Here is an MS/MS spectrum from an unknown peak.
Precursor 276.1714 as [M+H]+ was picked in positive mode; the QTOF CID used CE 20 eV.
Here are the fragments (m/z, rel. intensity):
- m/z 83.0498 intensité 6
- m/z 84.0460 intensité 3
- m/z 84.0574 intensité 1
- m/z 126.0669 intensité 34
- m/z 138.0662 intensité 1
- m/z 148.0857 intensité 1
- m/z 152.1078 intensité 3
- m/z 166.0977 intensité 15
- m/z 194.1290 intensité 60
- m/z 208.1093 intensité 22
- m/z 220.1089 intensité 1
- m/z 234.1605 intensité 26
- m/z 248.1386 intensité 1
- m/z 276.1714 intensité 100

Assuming [M+H]+, what neutral mass results? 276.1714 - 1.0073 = 275.1641 Da.
Entry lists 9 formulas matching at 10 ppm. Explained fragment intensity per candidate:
C8H21N9S +0.2 ppm, 94%
C15H21N3O2 +2.7 ppm, 100%
C13H26NO3P -3.3 ppm, 99%
C14H26ClNO2 -3.9 ppm, 98%
C8H18FN9O +8.3 ppm, 86%
m/z 148.0857 unexplained by C13H26NO3P; explained by C15H21N3O2 as C8H10N3+.
Most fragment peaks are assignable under C15H21N3O2, so it is kept (+2.7 ppm, RDBE 7).
Sub-formulas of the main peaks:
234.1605 C13H20N3O+, loss of C2H2O
208.1093 C10H14N3O2+, loss of C5H8
194.1290 C10H16N3O+, loss of C5H6O
166.0977 C8H12N3O+, loss of C7H10O
126.0669 C5H8N3O+, loss of C10H14O
83.0498 C5H7O+, loss of C10H15N3O
Suggested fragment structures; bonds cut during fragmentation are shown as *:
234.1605 *C(CN(*)CC1CCC1)c1noc(C2CCC2)n1
208.1093 *N1CC(c2noc(C3CCC3)n2)CC1=O
Output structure C1CCC1CN1CC(c2noc(C3CCC3)n2)CC1=O, formula C15H21N3O2.
